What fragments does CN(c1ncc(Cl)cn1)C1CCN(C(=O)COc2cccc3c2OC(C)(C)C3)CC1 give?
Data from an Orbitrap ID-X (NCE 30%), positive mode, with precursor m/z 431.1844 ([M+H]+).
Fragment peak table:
strong (>30%): 84.0806 [C5H10N+] 177.0909 [C11H13O2+] 288.1592 [C17H22NO3+]
medium (5-30%): 96.0806 [C6H10N+] 135.0439 [C8H7O2+] 144.0321 [C5H7ClN3+] 218.1173 [C13H16NO2+] 227.1057 [C10H16ClN4+] 234.1124 [C13H16NO3+] 260.1642 [C16H22NO2+] 413.1729 [C22H26ClN4O2+] 431.1827 [C22H28ClN4O3+]
